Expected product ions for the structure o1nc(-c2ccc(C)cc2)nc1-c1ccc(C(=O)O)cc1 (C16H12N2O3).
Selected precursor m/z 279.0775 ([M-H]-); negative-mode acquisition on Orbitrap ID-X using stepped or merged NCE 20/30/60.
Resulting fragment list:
above 30% of base peak: 235.087 [C15H11N2O-] | 5-30%: 41.998,90.034,233.071 [C15H9N2O-],234.079 [C15H10N2O-],279.077 [C16H11N2O3-] | below 5%: 118.029,130.066,144.032 [C8H4N2O-]
